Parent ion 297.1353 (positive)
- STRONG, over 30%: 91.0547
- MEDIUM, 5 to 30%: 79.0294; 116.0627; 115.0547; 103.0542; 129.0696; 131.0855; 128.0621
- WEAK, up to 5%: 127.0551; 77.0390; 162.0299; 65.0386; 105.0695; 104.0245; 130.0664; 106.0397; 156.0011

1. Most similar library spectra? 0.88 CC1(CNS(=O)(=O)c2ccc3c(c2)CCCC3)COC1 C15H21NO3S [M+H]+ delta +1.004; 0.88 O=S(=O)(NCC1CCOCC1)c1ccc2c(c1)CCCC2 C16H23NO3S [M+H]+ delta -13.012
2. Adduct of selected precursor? [M+H]+
3. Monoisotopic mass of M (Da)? 296.1273
4. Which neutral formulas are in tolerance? C8H18ClFN8O (+1.4 ppm), C16H16N4O2 (+2.4 ppm), C8H21ClN8S (-6.1 ppm), C11H16F4N4O (+6.8 ppm), C13H22F2O3S (+7.6 ppm); 29 CHNOPSFCl formulas within 10 ppm
5. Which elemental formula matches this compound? C16H16N4O2
6. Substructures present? amide; benzene ring; pyrrolidine
7. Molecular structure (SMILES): NC(=O)c1nccnc1C(=O)N1CCC(c2ccccc2)C1
8. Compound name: 3-(3-phenylpyrrolidine-1-carbonyl)pyrazine-2-carboxamide
9. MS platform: Bruker timsTOF Pro 2
10. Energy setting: 60 eV
11. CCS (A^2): 168.2
